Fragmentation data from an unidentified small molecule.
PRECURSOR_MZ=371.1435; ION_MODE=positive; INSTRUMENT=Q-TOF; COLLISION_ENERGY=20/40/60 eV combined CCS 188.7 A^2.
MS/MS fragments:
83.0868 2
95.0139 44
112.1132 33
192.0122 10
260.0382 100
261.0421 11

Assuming [M+H]+, subtracting the adduct gives 371.1435 - 1.0073 = 370.1362 Da for the neutral.
Mass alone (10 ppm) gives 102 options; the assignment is C20H22N2O3S, error +3.0 ppm, RDBE 11.
Product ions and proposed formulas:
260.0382 C13H10NO3S+, loss of C7H13N
192.0122 C9H6NO2S+, loss of C11H17NO
112.1132 C7H14N+, loss of C13H9NO3S
95.0139 C5H3O2+, loss of C15H20N2OS
What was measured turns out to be CC1=CC(C)CN(C(=O)c2c(NC(=O)c3ccco3)sc3c2CCC3)C1, i.e. C20H22N2O3S.
